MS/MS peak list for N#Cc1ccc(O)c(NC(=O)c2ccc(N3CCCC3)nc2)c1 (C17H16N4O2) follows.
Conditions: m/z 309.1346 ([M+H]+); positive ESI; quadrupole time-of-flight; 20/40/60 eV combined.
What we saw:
70.0654	2
78.0340	8
105.0449	8
106.0525	6
119.0605	4
120.0678	2
120.0808	3
121.0398	3
133.0400	18
146.0838	3
147.0920	9
148.0996	12
173.0713	4
175.0871	43
220.0508	6
249.0774	6
267.0885	11
307.1200	4
309.1354	100
